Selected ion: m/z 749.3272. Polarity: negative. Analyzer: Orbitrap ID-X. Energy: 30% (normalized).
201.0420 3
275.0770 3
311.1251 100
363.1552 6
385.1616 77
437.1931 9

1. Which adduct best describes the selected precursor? [M-H]-
2. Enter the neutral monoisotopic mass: 750.3350
3. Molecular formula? C37H42N12O6
4. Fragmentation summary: 437.1931 C22H25N6O4-; 201.0420 C9H5N4O2-
5. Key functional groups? amide, alcohol, benzene ring, imidazole, pyrazole
6. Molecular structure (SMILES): CCn1nc(C)cc1C(=O)Nc1nc2cc(C(N)=O)ccc2n1CC=CCn1c(NC(=O)c2cc(C)nn2CC)nc2cc(C(N)=O)cc(OCCCO)c21
7. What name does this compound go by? STING agonist-3
